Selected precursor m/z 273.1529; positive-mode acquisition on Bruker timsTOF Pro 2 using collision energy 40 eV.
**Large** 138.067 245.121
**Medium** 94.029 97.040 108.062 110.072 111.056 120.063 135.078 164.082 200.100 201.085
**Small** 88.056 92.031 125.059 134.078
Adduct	[M+H]+
Neutral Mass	272.1449
Candidate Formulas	C14H22ClFN2 (+0.3 ppm), C9H19F3N4O2 (-1.4 ppm), C12H18F2N4O (+2.8 ppm), C11H23ClF2N2O (-3.9 ppm); 11 CHNOPSFCl formulas within 10 ppm
Formula	C12H18F2N4O
Groups	tertiary amine, piperazine, pyrimidine
Smiles	CCOc1cc(N2CCN(CC(F)F)CC2)ncn1
Name	4-[4-(2,2-difluoroethyl)piperazin-1-yl]-6-ethoxypyrimidine
